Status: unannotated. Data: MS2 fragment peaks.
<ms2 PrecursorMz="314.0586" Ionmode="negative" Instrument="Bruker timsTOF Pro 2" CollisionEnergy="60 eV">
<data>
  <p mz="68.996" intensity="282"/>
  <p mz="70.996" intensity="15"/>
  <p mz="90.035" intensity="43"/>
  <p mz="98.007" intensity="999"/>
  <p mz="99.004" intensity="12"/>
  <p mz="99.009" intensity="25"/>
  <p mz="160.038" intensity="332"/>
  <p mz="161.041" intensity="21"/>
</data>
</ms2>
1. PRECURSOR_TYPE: [M-H]-
2. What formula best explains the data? C13H12F3N3OS
3. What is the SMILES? Cc1csc(CNC(=O)c2ccc(C(F)(F)F)nc2C)n1
